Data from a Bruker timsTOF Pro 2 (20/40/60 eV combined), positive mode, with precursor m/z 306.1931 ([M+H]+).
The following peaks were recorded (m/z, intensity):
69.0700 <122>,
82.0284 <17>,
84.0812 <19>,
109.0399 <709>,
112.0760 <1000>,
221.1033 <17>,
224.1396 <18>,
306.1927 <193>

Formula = C15H23N5O2
Smiles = Cn1cc(C(=O)N2CCN(C(=O)N3CCCCC3)CC2)cn1
